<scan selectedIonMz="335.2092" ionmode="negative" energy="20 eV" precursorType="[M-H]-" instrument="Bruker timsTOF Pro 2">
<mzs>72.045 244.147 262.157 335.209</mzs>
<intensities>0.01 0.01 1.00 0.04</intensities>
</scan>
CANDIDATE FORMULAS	C17H28N4O3 (+1.0 ppm), C10H28N10OS (-1.0 ppm), C10H25FN10O2 (+5.6 ppm), C14H32N4O3S (-9.0 ppm); 19 CHNOPSFCl formulas within 10 ppm
FORMULA	C17H28N4O3
SMILES	CNC(=O)CC1(O)CCCN(C(=O)c2cn(C)nc2C(C)(C)C)C1
